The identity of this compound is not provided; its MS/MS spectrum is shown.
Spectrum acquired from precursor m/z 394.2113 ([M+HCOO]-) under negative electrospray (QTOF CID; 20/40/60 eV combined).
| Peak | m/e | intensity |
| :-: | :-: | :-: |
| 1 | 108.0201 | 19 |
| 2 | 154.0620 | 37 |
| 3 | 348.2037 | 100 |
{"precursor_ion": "C18H28N5O5-", "fragments": "348.2037 C17H26N5O3-; 154.0620 C6H8N3O2-; 108.0201 C4H2N3O-", "neutral_losses": "CH2O2 (formic acid from the adduct) to 348.2037", "formula": "C17H27N5O3", "smiles": "CCOC(=O)c1c[nH]n(C2CCN(C(C)C(=O)NC3CC3)CC2)c1=N"}
